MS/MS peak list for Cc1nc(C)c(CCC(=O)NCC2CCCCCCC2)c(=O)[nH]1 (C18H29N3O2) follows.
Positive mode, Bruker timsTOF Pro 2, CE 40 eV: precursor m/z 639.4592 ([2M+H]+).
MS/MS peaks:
Product m/z:
142.1591 178.0972 179.0821 302.2232 320.2341
RelativeIntensity:
13 5 27 6 100
Ion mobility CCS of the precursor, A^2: 251.9
